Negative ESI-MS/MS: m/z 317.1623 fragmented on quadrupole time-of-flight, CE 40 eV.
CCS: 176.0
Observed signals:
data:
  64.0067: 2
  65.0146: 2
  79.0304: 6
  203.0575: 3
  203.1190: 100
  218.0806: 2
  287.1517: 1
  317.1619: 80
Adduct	[M-H]-
Formula	C16H22N4O3
Precursor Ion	C16H21N4O3-
Fragments	203.0575 C9H7N4O2-
Name	1,3-dimethyl-6-({8-oxaspiro[4.5]decan-1-yl}amino)-2,4-dioxo-1,2,3,4-tetrahydropyrimidine-5-carbonitrile
Smiles	Cn1c(NC2CCCC23CCOCC3)c(C#N)c(=O)n(C)c1=O
